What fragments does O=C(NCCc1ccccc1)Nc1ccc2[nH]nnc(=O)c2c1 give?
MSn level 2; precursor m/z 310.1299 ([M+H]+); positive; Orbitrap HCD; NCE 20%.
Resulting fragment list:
m/z: 105.0696 163.0612 310.1286 107.0602 135.0551 189.0405 201.0631 122.0962 148.0865 161.0344 110.0709 241.0274 108.0442 282.1239
Rel. Int.: 100.0 81.0 56.2 35.8 32.7 25.1 19.4 11.8 10.0 9.0 5.5 2.9 2.3 2.2
